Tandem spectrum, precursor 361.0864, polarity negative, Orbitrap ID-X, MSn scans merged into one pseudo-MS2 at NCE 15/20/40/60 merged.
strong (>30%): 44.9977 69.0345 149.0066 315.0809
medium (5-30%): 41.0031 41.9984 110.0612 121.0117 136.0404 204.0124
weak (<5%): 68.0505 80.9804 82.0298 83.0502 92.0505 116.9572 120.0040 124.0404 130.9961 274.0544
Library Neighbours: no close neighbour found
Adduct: [M+HCOO]-
Formula: C16H16N2O3S
Rdbe: 10
Smiles: Cc1noc(C)c1CC(=O)NCc1cc(-c2ccco2)cs1
